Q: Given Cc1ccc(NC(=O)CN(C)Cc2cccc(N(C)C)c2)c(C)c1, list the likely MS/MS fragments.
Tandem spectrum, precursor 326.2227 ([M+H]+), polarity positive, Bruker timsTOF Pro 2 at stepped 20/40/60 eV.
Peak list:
                  m/z    Relative intensity
              77.0389                     6
              91.0549                    19
              93.0705                     6
              94.0657                     4
             105.0706                     3
             118.0656                     8
             119.0735                     8
             132.0814                     2
             133.0893                     4
             134.0973                   100
             177.1392                    12
             255.1854                     5
             326.2226                    17
CCS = 183.9
